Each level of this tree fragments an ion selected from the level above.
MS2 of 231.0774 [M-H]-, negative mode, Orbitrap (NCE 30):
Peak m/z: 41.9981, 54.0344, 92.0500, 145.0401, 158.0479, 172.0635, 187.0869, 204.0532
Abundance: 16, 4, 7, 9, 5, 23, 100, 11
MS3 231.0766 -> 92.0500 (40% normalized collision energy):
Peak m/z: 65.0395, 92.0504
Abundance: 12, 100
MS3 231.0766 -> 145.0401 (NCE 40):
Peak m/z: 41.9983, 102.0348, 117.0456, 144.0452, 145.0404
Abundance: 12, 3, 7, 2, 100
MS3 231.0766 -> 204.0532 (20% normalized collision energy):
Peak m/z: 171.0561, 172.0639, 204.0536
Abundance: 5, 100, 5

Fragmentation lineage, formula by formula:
C12H11N2O3- -(C4H6O2)-> C8H5N2O-
C12H11N2O3- -(C2H3)-> C10H8N2O3-
{"formula": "C12H12N2O3", "smiles": "Cn1c(CCC(=O)O)nc(=O)c2ccccc21"}
